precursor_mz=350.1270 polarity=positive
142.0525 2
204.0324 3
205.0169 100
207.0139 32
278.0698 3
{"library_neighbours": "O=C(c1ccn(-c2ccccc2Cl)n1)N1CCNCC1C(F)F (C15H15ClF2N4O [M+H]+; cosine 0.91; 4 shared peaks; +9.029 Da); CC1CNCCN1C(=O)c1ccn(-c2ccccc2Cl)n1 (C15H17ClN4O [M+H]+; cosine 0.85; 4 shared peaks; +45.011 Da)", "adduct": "[M+H]+", "formula": "C17H20ClN3O3", "name": "1-(3-chlorophenyl)-N-[3-(cyclopropylmethoxy)-2-hydroxypropyl]-1H-pyrazole-3-carboxamide", "smiles": "c1c(Cl)cccc1-n1ccc(C(=O)NCC(O)COCC2CC2)n1", "instrument": "Bruker timsTOF Pro 2", "collision_energy": "40 eV", "ccs": "189.4"}
